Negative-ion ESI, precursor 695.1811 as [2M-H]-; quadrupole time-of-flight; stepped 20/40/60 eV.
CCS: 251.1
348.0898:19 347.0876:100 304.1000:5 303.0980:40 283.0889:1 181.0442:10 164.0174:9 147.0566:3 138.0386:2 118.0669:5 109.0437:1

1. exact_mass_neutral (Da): 348.0944
2. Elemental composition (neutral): C17H17FN2O3S
3. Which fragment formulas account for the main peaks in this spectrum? 181.0442 C8H9N2OS-; 164.0174 C8H6NOS-
4. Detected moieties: carboxylic acid; lactam; benzene ring; thiazole; aryl fluoride
5. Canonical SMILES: O=C(O)C1CCC(=O)N(CCc2ccccc2F)C1c1cscn1
